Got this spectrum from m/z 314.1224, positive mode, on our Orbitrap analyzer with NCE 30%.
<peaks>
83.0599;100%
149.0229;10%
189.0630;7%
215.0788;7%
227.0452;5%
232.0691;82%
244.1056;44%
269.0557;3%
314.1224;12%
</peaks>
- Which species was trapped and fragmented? [M+H]+
- Formulas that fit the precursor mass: C13H14F3N5O (+0.3 ppm), C8H20FN7OS2 (-1.1 ppm), C10H21ClFN5OS (+3.8 ppm), C18H19NO2S (+4.7 ppm); 19 CHNOPSFCl formulas within 5 ppm
- Elemental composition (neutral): C13H14F3N5O
- Ion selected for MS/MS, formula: C13H15F3N5O+
- Which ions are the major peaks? 232.0691 C9H9F3N3O+, 83.0599 C4H7N2+
- Structure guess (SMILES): Cc1nc(C(=O)NCCn2ccnc2C)cc(C(F)(F)F)n1
